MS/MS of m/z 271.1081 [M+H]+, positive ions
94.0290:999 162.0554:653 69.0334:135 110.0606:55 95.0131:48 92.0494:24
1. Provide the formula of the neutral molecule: C15H14N2O3
2. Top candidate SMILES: Cc1ccn(Cc2nc(-c3ccco3)oc2C)c(=O)c1
3. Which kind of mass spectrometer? Bruker timsTOF Pro 2
4. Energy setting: 40 eV
5. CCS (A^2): 159.9
